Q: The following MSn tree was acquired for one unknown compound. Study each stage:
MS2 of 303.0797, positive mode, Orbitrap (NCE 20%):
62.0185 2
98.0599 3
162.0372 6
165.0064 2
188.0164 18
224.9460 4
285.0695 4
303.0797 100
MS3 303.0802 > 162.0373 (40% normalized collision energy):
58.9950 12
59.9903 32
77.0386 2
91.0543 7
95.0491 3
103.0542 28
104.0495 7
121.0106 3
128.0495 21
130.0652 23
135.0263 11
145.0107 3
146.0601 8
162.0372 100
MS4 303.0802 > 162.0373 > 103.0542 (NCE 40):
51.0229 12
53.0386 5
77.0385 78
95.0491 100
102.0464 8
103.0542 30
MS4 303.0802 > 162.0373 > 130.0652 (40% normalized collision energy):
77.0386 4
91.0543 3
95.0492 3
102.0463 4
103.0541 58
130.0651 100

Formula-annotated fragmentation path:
C15H15N2O3S+ -(C6H7NO3)-> C9H8NS+ -(CHNS)-> C8H7+
C15H15N2O3S+ -(C6H7NO3)-> C9H8NS+ -(S)-> C9H8N+
Adduct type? [M+H]+
MolecularFormula: C15H14N2O3S
Which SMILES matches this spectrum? O=C(c1cc(-c2ccccc2)ns1)N1CCC(C(=O)O)C1
